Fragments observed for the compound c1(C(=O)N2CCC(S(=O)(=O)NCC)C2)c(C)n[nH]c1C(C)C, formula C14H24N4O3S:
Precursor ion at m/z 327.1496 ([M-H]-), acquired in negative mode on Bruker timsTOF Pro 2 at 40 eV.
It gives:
63.964 (96, O2S-), 64.971 (141, HO2S-), 107.005 (37), 108.013 (999, C2H6NO2S-), 123.092 (59, C7H11N2-), 150.080 (24, C8H10N2O-), 177.070 (300, C6H13N2O2S-), 218.130 (81, C12H16N3O-)
Collision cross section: 176.3
